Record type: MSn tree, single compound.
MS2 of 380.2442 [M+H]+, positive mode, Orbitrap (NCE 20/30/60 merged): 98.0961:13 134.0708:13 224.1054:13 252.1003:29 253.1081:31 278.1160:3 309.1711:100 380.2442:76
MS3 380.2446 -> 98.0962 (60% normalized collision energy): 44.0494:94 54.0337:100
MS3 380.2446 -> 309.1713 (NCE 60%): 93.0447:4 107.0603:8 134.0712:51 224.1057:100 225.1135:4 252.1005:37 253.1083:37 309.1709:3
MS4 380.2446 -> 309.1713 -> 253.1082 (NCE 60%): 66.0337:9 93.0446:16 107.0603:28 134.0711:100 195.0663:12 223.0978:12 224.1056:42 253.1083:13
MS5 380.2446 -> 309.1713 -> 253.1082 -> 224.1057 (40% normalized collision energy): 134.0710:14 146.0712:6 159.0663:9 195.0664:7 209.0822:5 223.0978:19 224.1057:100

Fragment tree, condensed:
C22H30N5O+ -(C16H18N4O)-> C6H12N+
C22H30N5O+ -(C4H9N)-> C18H21N4O+ -(C4H8)-> C14H13N4O+ -(CHO)-> C13H12N4+
What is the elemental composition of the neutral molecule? C22H29N5O
Structure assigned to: 1-[2-(4-BUTOXYPHENYL)PYRAZOLO[1,5-A]PYRAZIN-4-YL]-4-ETHYLPIPERAZINE
Resolved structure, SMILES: CCCCOc1ccc(-c2cc3c(N4CCN(CC)CC4)nccn3n2)cc1
